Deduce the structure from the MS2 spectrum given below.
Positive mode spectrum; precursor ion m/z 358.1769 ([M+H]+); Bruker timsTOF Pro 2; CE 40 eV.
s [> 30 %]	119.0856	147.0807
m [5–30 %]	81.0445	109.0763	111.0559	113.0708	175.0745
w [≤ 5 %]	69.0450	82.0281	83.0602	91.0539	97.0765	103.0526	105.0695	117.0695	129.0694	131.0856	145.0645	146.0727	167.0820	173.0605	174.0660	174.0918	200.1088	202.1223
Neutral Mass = 357.1689
Precursor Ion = C19H24N3O4+
Fragments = 147.0807 C10H11O+, 119.0856 C9H11+, 81.0445 C4H5N2+
Diagnostic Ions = 91.0539 = benzyl/tropylium
Formula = C19H23N3O4
Rdbe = 10
Groups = amide, benzene ring
Smiles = CCc1noc(COC2CN(C(=O)C3Cc4cc(C)c(C)cc4O3)C2)n1
